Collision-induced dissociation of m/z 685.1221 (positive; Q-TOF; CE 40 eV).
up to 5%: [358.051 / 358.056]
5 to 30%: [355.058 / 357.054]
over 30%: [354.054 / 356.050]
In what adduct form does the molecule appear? [2M+Na]+
Elemental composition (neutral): C14H18ClNO4S
